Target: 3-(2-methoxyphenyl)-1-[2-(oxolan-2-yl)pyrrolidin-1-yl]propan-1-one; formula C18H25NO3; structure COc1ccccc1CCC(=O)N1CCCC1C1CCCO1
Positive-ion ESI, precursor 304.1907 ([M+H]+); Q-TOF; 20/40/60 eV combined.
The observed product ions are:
77.0401 ... 128 [C6H5+] / 79.0531 ... 131 [C6H7+] / 91.0543 ... 449 [C7H7+] / 96.0826 ... 114 [C6H10N+] / 121.0621 ... 166 / 124.1119 ... 155 [C8H14N+] / 136.0855 ... 98 / 142.1235 ... 999 [C8H16NO+] / 304.1940 ... 693
CCS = 164.8
